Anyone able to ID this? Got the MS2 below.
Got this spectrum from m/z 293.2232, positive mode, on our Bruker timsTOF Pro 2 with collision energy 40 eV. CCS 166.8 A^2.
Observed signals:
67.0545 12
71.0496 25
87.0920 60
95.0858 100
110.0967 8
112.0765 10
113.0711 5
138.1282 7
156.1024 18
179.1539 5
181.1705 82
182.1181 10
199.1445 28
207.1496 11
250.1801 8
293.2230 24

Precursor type [M+H]+; M(neutral) = 293.2232 - 1.0073 = 292.2159 Da.
Searched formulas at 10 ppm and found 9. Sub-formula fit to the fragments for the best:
C10H28N8S +0.5 ppm, 48%
C17H28N2O2 +2.9 ppm, 96%
C10H25FN8O +8.2 ppm, 58%
C12H26F2N6 -9.5 ppm, 69%
Annotation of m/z 199.1445 as C10H19N2O2+ requires C17H28N2O2; C12H26F2N6 cannot supply it.
C17H28N2O2 (+2.9 ppm, RDBE 5) gives the best fit to the product ions.
Breaking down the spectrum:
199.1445 C10H19N2O2+, loss of C7H10
181.1705 C11H21N2+, loss of C6H8O2
95.0858 C7H11+, loss of C10H18N2O2
87.0920 C4H11N2+, loss of C13H18O2
71.0496 C4H7O+, loss of C13H22N2O
The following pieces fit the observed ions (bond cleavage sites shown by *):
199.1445 *N1CCN(C(=O)CC2CCCO2)CC1
181.1705 *N1CCN(C2CC3CCC2C3)CC1
95.0858 *C1CC2CCC1C2
87.0920 *N1CCN(*)CC1
Hence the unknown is O=C(CC1CCCO1)N1CCN(C2CC3CCC2C3)CC1, corresponding to C17H28N2O2.
